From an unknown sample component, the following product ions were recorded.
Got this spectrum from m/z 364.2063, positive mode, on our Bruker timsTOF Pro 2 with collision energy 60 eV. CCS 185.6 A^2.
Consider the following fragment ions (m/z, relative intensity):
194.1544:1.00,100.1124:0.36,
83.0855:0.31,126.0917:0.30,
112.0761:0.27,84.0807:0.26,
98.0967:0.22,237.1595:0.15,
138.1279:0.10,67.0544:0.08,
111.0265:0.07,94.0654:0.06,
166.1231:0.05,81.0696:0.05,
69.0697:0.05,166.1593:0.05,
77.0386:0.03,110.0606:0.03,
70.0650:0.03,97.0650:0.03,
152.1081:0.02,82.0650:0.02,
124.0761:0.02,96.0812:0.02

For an [M+H]+ ion, the uncharged species has mass 364.2063 - 1.0073 = 363.1990 Da.
Formula: C19H29N3O2S, +2.7 ppm, RDBE 7 (one of 40 candidates at 10 ppm).
Formulas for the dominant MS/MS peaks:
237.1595 C13H21N2O2+, loss of C6H9NS
194.1544 C12H20NO+, loss of C7H10N2OS
138.1279 C9H16N+, loss of C10H14N2O2S
126.0917 C7H12NO+, loss of C12H18N2OS
112.0761 C6H10NO+, loss of C13H20N2OS
100.1124 C6H14N+, loss of C13H16N2O2S
98.0967 C6H12N+, loss of C13H18N2O2S
84.0807 C5H10N+, loss of C14H20N2O2S; tetrahydropyridinium (piperidine type)
83.0855 C6H11+, loss of C13H19N3O2S
Annotation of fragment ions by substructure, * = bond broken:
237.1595 *C(=O)N1CCC(C(=O)N2CCCC(C)C2)CC1
194.1544 *CCC(CC*)C(=O)N1CCCC(C)C1
126.0917 *C(=O)N1CCCC(C)C1
100.1124 *N1CCCC(C)C1
Hence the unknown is CC1CCCN(C(=O)C2CCN(C(=O)NCCc3cccs3)CC2)C1, corresponding to C19H29N3O2S.
